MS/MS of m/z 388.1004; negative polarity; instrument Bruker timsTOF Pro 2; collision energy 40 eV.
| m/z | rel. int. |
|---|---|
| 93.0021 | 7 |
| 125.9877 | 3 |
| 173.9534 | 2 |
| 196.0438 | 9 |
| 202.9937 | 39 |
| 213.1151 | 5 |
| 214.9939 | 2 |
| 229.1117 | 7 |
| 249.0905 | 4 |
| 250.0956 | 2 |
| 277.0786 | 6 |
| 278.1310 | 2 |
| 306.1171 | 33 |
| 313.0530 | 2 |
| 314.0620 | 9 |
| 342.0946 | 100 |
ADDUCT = [M+HCOO]-
CANDIDATE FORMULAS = C14H18F5NOS (-2.1 ppm), C13H21Cl2F2N3O (-2.3 ppm), C16H22ClNO3S (+3.8 ppm), C12H26NO4PS2 (-5.5 ppm), C16H19F2NO3S (-9.3 ppm); 73 CHNOPSFCl formulas within 10 ppm
FORMULA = C16H22ClNO3S
FRAGMENTS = 342.0946 C16H21ClNO3S-; 306.1171 C16H20NO3S-; 202.9937 C8H8ClO2S-
SMILES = CCCC1(C(=O)NCc2cc(Cl)cc(S(=O)(=O)CC)c2)CC1
